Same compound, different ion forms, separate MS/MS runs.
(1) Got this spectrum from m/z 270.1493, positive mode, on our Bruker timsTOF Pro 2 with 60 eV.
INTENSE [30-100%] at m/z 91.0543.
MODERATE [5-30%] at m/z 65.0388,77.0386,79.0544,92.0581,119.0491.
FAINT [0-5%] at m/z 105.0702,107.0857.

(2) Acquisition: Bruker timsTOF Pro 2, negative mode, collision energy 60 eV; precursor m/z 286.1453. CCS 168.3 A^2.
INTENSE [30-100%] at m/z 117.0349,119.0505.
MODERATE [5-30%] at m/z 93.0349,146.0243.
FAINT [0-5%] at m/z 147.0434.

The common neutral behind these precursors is 287.1526 from 270.1493 as [M+H-H2O]+; 287.1526 from 286.1453 as [M-H]-.
Formula: C17H21NO3
Fragments: from the [M-H]- precursor, 146.0243 C8H4NO2-; 119.0505 C8H7O-; 117.0349 C8H5O-; 93.0349 C6H5O-
Smiles: O=C(NCC1(C2(O)CCC2)CC1)C1COc2ccccc21
